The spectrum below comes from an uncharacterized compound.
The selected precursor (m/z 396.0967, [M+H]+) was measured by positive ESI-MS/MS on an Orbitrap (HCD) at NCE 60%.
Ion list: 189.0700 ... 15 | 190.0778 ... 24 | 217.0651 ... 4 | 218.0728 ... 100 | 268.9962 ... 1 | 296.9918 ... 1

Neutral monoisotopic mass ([M+H]+): 396.0967 - 1.0073 = 395.0894 Da
Allowing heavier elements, C22H22BrNO fits at +2.4 ppm (RDBE 12).
Interpreting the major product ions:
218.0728 C16H10O+, loss of C6H13BrN
217.0651 C16H9O+, loss of C6H14BrN
190.0778 C15H10+, loss of C7H13BrNO
189.0700 C15H9+, loss of C7H14BrNO
Fragments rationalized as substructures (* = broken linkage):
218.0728 *c1ccc2c(c1)C(*)C(=Cc1ccccc1)C2=O
217.0651 *c1ccc2c(c1)C(*)C(=Cc1ccccc1)C2=O
The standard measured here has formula C22H22BrNO and structure C1CCCC(NC2C(=Cc3ccccc3)C(=O)c3ccc(Br)cc32)C1.
